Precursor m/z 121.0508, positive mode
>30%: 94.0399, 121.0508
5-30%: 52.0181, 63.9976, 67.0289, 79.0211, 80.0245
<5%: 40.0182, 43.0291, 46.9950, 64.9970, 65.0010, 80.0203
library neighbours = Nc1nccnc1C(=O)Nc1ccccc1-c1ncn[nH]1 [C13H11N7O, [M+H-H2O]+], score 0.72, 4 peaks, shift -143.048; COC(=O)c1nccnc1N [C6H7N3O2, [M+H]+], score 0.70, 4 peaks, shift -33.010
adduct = [M+H]+
candidate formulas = C5H4N4 (-0.6 ppm)
formula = C5H4N4
name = Purine
smiles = c1ncc2[nH]cnc2n1
instrument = Orbitrap ID-X
collision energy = merged NCE 20/60
